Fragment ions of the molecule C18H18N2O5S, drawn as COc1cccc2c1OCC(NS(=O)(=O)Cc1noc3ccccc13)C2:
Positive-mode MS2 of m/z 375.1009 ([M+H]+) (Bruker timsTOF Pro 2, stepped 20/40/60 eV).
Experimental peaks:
<peaks>
77.040 (127) [C6H5+]
79.055 (69) [C6H7+]
91.055 (66) [C7H7+]
103.055 (351) [C8H7+]
105.071 (180) [C8H9+]
120.058 (55) [C8H8O+]
131.050 (125) [C9H7O+]
132.048 (116)
135.081 (259) [C9H11O+]
137.061 (60) [C8H9O2+]
148.053 (36) [C9H8O2+]
162.068 (32) [C10H10O2+]
163.076 (999) [C10H11O2+]
179.094 (29) [C10H13NO2+]
225.034 (38)
294.113 (31)
375.102 (309) [C18H19N2O5S+]
</peaks>
Collision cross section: 176.7
